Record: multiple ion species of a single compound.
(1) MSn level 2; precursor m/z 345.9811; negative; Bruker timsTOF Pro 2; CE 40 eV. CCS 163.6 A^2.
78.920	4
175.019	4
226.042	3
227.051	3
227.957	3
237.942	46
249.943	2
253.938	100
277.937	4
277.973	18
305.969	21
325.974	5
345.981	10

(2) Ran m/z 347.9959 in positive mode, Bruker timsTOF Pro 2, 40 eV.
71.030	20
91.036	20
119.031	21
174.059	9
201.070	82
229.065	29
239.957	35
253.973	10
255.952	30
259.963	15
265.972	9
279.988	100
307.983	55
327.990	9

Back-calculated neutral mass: 346.9884 from 345.9811 as [M-H]-; 346.9886 from 347.9959 as [M+H]+.
{"formula": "C12H9BrF3N3O", "fragments": "from the [M+H]+ precursor, 307.983 C12H8BrFN3O+, 279.988 C11H8BrFN3+, 255.952 C8H4BrFN3O+, 239.957 C8H4BrFN3+, 201.070 C11H8FN3+", "smiles": "O=C(Nc1nc2cc(Br)c(F)cc2[nH]1)C1(C(F)F)CC1", "name": "N-(5-bromo-6-fluoro-1H-1,3-benzodiazol-2-yl)-1-(difluoromethyl)cyclopropane-1-carboxamide"}
